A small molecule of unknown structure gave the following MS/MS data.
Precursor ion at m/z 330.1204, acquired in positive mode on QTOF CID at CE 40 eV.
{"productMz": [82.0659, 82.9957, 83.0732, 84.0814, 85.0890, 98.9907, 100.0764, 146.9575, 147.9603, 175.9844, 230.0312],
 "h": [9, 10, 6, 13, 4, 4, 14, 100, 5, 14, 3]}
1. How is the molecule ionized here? [M+H]+
2. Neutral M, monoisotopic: 329.1119
3. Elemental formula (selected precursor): C15H24NO3S2+
4. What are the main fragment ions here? 175.9844 C5H6NO2S2+; 146.9575 C4H3O2S2+; 100.0764 C5H10NO+; 84.0814 C5H10N+; 82.9957 C4H3S+
5. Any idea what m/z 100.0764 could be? C5H10NO+
6. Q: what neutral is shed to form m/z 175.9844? C10H18O
7. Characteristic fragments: 84.0814 = tetrahydropyridinium (piperidine type)
8. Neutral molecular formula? C15H23NO3S2
9. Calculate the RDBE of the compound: 5
10. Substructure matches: sulfonamide; piperidine; thiophene
11. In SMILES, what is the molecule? O=S(=O)(c1ccsc1)N1CCC(OCC2CCCC2)CC1
